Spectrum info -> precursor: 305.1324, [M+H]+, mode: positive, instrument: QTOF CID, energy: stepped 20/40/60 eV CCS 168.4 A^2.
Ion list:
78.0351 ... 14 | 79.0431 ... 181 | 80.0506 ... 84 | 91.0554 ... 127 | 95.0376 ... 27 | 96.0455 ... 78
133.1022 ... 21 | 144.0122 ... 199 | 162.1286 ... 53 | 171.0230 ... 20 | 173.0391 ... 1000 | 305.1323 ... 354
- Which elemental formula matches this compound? C16H20N2O2S
- Compound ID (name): N-methyl-N-(2-methyl-1-phenylpropyl)pyridine-3-sulfonamide
- Structure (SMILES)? CC(C)C(c1ccccc1)N(C)S(=O)(=O)c1cccnc1
